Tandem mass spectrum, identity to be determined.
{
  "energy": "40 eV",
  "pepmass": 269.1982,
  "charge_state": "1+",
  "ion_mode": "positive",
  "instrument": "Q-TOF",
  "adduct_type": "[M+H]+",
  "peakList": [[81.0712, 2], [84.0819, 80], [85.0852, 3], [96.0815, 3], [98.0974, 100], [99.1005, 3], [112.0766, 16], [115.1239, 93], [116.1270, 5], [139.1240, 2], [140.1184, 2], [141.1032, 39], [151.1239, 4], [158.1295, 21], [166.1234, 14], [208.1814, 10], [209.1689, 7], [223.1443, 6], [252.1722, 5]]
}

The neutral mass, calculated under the [M+H]+ assumption, is 269.1982 - 1.0073 = 268.1909 Da.
Within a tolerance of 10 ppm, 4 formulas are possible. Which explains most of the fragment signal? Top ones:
C10H25FN4O3 -0.5 ppm, 22%
C13H24N4O2 +3.7 ppm, 93%
C8H25ClN8 +6.9 ppm, 25%
C8H22F2N8 -9.8 ppm, 69%
m/z 141.1032 fits C7H13N2O+ from C13H24N4O2 but has no sub-formula in C8H22F2N8.
Top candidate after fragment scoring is C13H24N4O2 at +3.7 ppm with RDBE 4.
Identify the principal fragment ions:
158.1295 C7H16N3O+, loss of C6H9NO
141.1032 C7H13N2O+, loss of C6H12N2O
115.1239 C6H15N2+, loss of C7H10N2O2
98.0974 C6H12N+, loss of C7H13N3O2
84.0819 C5H10N+, loss of C8H15N3O2; tetrahydropyridinium (piperidine type)
Suggested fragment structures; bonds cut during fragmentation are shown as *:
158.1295 *N1CCCCC1CNC(N)=O
115.1239 *NCC1CCCCN1*
98.0974 *CC1CCCCN1*
84.0819 *C1CCCNC1
Result: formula C13H24N4O2, SMILES NC(=O)NCC1CCCCN1C(=O)C1CCCNC1
